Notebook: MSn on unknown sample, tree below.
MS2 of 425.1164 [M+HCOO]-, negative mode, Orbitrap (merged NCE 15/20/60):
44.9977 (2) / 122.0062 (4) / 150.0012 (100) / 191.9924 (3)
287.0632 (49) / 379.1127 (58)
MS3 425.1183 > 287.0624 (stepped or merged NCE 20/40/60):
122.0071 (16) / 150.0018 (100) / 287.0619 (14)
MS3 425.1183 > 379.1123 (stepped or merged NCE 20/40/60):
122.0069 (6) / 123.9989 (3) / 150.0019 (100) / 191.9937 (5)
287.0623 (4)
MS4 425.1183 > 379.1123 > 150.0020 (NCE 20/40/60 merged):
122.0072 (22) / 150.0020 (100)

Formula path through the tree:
C22H21N2O5S- -(CH2O2)-> C21H19N2O3S- -(C14H15NO2)-> C7H4NOS-
Based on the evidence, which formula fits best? C21H20N2O3S. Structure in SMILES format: c1(NC(=O)COc2ccc(OC)cc2)ccc(SCc2cccnc2)cc1.
